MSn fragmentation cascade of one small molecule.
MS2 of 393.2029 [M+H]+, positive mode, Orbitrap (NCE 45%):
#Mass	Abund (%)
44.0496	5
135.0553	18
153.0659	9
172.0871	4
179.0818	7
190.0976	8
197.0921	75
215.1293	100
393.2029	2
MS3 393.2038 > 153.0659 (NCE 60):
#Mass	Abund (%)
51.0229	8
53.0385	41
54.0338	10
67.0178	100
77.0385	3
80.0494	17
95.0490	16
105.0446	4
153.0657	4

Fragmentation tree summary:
C21H25N6O2+ -(C14H16N4)-> C7H9N2O2+
What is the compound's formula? C21H24N6O2. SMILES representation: c1cccc(Cc2nnc3n2CCN(C(=O)c2n[nH]c4c2CC(C)OC4C)C3)c1.
